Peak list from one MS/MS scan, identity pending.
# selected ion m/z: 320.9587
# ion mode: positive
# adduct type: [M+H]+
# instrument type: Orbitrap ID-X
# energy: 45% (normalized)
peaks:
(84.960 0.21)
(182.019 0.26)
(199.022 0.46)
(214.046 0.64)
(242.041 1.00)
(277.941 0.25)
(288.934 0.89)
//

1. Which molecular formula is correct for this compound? C14H9BrO2S
2. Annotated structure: COc1cc2ccccc2c(=O)c2cc(Br)sc12
